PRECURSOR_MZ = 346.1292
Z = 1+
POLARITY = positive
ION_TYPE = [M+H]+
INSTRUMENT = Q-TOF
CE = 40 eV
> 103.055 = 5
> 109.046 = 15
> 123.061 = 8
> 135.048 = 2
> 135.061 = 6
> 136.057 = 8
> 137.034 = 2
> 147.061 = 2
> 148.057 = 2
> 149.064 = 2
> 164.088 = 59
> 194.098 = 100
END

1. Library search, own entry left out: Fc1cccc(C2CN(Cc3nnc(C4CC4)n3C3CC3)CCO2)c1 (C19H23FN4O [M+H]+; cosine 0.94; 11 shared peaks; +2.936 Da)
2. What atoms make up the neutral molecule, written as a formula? C14H15F4N5O
3. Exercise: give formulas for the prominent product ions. 194.098 C11H13FNO+
4. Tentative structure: Fc1ccccc1C1CN(Cc2nnnn2CC(F)(F)F)CCO1
5. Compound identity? 2-(2-fluorophenyl)-4-{[1-(2,2,2-trifluoroethyl)-1H-1,2,3,4-tetrazol-5-yl]methyl}morpholine
